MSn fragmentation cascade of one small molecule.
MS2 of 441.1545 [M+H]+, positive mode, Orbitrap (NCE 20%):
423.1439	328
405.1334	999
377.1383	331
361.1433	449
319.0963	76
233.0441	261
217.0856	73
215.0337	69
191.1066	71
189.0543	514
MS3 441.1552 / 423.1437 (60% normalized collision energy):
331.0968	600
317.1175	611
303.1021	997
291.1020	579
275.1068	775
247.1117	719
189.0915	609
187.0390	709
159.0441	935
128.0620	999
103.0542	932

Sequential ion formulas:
C24H25O8+, minus H2O gives C24H23O7+
formula: C24H24O8
np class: Polyketides; Aromatic polyketides; Depsidones
smiles: CC=C(C)c1cc(OC)c(C)c2c1Oc1c(CO)c(O)cc(C(C)=CC(=O)O)c1C(=O)O2
name: Auranticin A
reported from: Pycnidiophora aurantiaca
